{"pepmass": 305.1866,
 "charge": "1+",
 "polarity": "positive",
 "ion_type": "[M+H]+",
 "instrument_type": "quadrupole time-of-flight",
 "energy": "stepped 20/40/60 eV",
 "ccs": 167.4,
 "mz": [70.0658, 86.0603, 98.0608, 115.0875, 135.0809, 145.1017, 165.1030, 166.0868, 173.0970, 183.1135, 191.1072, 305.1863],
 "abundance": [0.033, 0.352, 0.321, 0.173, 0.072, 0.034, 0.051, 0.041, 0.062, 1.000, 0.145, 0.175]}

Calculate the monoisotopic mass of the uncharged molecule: 304.1787. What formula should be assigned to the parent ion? C17H25N2O3+. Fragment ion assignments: 191.1072 C12H15O2+; 183.1135 C9H15N2O2+; 173.0970 C12H13O+; 165.1030 C9H13N2O+; 135.0809 C9H11O+; 115.0875 C5H11N2O+; 98.0608 C5H8NO+; 86.0603 C4H8NO+. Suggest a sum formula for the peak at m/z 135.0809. C9H11O+. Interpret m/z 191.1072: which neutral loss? C5H10N2O. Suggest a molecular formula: C17H24N2O3. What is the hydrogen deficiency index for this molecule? 7. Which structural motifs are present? amide; lactam; benzene ring. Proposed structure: c1(C)ccc(OCCCC(=O)NC2CCC(=O)NC2)cc1C.
